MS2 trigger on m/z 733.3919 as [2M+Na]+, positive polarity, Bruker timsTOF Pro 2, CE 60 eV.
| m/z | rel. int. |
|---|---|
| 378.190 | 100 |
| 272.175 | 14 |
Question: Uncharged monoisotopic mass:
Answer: 355.2008
Question: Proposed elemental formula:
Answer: C19H25N5O2
Question: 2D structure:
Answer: Cc1nnc(CN2CCN(C3CCCN(c4ccccc4)C3=O)CC2)o1
